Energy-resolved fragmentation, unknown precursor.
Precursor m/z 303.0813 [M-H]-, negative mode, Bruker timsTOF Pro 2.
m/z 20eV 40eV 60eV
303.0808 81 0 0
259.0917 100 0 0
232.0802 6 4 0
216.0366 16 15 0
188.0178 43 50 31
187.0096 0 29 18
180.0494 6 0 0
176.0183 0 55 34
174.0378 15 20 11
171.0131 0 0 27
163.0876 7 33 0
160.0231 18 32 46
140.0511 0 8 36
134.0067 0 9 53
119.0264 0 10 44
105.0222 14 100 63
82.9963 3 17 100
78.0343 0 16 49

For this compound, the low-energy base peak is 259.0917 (C14H15N2OS-) and the high-energy base peak is 82.9963 (C4H3S-).
Predicted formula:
C15H16N2O3S
SMILES:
CC(C)N(Cc1cccs1)C(=O)c1cccc(C(=O)O)n1
